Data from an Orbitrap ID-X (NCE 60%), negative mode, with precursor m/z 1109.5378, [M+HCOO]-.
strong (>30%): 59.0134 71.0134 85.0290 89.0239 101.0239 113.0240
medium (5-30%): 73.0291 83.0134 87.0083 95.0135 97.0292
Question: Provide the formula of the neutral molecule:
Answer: C51H84O23
Question: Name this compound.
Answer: Protodeltonin
Question: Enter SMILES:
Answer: CC(CCC1(O)OC2CC3C4CC=C5CC(OC6OC(CO)C(OC7OC(CO)C(O)C(O)C7O)C(O)C6OC6OC(C)C(O)C(O)C6O)CCC5(C)C4CCC3(C)C2C1C)COC1OC(CO)C(O)C(O)C1O
Question: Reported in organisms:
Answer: Balanites aegyptiaca, Trigonella foenum-graecum and others
